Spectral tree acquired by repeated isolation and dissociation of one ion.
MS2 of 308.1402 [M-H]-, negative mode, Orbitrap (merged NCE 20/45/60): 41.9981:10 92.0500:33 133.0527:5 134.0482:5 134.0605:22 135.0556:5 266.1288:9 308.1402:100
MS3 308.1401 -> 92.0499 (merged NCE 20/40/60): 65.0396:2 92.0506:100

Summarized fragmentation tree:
C18H18N3O2- -(C12H12N2O2)-> C6H6N-
Molecular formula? C18H19N3O2. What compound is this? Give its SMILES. CC(=O)Nc1ccc(C(=O)NCc2ccc(C3CC3)nc2)cc1.
